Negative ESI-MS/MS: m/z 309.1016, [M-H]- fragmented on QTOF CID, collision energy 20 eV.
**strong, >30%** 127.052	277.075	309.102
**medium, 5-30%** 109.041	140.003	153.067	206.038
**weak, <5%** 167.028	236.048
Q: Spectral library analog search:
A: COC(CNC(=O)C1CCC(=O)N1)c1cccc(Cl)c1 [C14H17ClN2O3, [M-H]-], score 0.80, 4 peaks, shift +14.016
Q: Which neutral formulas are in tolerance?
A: C15H19ClN2O3 (+1.5 ppm), C11H17F3N4OS (+4.4 ppm), C13H23FO3S2 (+5.2 ppm); 45 CHNOPSFCl formulas within 10 ppm
Q: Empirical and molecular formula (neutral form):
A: C15H19ClN2O3
Q: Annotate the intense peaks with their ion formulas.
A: 277.075 C14H14ClN2O2-, 153.067 C7H9N2O2-, 127.052 C5H7N2O2-
Q: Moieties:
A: amide; lactam; methoxy; benzene ring; aryl chloride
Q: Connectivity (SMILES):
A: COC(c1ccc(Cl)cc1)C(C)NC(=O)C1CCC(=O)N1
